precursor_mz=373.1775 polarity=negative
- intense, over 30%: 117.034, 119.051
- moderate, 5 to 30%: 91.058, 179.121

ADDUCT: [M+HCOO]-
FORMULA: C19H24N2O3
GROUPS: urea, benzene ring, furan
SMILES: O=C(NCc1coc2ccccc12)NC1CCOC2(CCCC2)C1
INSTRUMENT: Bruker timsTOF Pro 2
COLLISION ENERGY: 60 eV
CCS: 194.9
